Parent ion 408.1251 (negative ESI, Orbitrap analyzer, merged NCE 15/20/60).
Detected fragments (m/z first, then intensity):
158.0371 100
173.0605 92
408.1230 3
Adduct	[M-H]-
Formula	C23H20FNO5
Precursor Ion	C23H19FNO5-
Fragments	173.0605 C11H9O2-; 158.0371 C10H6O2-
Rdbe	14
Class	Benzenoids / Naphthalenes
Smiles	COc1ccc2cc(OCC3(C(=O)O)CN(C(=O)c4ccc(F)cc4)C3)ccc2c1
